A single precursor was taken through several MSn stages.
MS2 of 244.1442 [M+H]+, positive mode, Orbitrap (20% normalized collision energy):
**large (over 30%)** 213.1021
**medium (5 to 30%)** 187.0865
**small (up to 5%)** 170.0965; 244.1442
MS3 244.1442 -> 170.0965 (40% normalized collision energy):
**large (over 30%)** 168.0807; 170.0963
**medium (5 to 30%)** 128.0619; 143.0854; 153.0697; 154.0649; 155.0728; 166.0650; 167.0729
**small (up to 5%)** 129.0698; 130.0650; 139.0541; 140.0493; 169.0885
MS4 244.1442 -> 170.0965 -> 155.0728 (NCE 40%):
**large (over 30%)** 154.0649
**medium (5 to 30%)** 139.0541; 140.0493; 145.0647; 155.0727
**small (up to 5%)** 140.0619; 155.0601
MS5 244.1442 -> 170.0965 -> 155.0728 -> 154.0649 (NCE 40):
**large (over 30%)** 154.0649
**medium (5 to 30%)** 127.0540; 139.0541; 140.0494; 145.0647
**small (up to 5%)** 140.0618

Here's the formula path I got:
C14H18N3O+ -(C2H6N2O)-> C12H12N+ -(CH3)-> C11H9N+ -(H)-> C11H8N+
Candidate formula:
C14H17N3O
What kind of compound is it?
Carbazoles
Top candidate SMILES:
c12[nH]c3ccc(C(N)=O)cc3c1CC(NC)CC2
Proper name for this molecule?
Frovatriptan
